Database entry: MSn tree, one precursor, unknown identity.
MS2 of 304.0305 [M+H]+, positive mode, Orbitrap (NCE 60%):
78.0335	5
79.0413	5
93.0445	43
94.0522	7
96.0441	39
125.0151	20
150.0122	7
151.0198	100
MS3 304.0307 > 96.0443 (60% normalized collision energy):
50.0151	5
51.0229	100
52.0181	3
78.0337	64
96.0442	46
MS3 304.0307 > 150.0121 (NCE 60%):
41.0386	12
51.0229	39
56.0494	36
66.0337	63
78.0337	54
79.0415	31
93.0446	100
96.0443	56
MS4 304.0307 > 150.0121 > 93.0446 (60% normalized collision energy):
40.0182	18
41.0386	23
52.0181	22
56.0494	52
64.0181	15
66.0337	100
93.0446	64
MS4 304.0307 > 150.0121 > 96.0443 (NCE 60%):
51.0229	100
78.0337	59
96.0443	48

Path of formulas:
C14H11ClN3OS+ -(C8H7ClO)-> C6H4N3S+
1. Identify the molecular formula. C14H10ClN3OS
2. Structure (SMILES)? O=C(CSc1nnc2ccccn12)c1ccc(Cl)cc1
